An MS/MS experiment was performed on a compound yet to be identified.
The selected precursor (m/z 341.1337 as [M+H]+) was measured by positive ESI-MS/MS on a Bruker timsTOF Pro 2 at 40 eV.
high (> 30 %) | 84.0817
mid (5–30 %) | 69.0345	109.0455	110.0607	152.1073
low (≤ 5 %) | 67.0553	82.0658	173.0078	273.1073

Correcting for [M+H]+, the parent compound comes out at 341.1337 - 1.0073 = 340.1264 Da.
Within 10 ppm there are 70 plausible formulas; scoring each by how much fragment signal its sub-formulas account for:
C9H21FN8OS2 +0.1 ppm, 100%
C13H22F2N2O4S -1.2 ppm, 100%
C14H15F3N6O +1.4 ppm, 100%
C16H21FN2O3S +2.2 ppm, 100%
C16H21FN2O3S and C14H15F3N6O explain the fragments about equally well. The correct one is C16H21FN2O3S (+2.2 ppm, RDBE 7).
Explained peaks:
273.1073 C12H18FN2O2S+, loss of C4H4O
152.1073 C9H14NO+, loss of C7H8FNO2S
109.0455 C7H6F+, loss of C9H16N2O3S; fluorobenzyl
84.0817 C5H10N+, loss of C11H12FNO3S; tetrahydropyridinium (piperidine type)
69.0345 C4H5O+, loss of C12H17FN2O2S
Substructures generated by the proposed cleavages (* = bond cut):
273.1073 *N1CCC(NS(=O)(=O)c2cc(C)cc(F)c2)CC1
152.1073 *C1CCN(C(=O)C2CC2)CC1
109.0455 *c1cc(C)cc(F)c1
84.0817 *C1CCN(*)CC1
Correct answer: Cc1cc(F)cc(S(=O)(=O)NC2CCN(C(=O)C3CC3)CC2)c1 with formula C16H21FN2O3S
